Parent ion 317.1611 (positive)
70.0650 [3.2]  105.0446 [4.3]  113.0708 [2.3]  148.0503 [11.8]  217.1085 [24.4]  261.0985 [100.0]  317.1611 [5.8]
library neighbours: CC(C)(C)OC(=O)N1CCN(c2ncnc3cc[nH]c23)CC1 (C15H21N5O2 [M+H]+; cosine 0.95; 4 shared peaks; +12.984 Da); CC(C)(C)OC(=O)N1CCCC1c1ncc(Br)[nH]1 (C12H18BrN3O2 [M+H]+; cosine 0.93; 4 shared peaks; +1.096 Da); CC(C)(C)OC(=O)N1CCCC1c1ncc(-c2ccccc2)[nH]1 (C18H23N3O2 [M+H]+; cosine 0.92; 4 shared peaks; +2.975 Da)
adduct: [M+H]+
formula: C16H20N4O3
diagnostic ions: 70.0650 = pyrrolinium (proline/pyrrolidine immonium)
smiles: CC(C)(C)OC(=O)N1CCCC1c1nc(-c2ccncc2)no1
instrument: Orbitrap ID-X
collision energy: 30% (normalized)
